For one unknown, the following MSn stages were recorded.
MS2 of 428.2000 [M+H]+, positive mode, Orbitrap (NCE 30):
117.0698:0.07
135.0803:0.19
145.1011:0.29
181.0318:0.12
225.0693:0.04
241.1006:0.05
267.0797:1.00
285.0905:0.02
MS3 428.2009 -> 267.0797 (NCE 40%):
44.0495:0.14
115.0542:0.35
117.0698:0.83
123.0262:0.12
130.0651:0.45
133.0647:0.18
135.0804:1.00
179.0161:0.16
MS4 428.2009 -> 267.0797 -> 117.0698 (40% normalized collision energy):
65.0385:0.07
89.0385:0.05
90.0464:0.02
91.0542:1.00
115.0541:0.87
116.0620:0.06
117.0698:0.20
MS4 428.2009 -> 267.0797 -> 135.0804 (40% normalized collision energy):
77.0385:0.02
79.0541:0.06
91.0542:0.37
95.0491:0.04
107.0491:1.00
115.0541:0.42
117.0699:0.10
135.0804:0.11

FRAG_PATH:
C23H30N3O3S+ -(C11H15N)-> C12H15N2O3S+ -(C3H6N2O3S)-> C9H9+
Question: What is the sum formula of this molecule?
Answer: C23H29N3O3S
Question: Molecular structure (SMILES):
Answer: CN(C)S(=O)(=O)c1cccc2c1CCN(C(=O)NCC1(Cc3ccccc3)CC1)C2
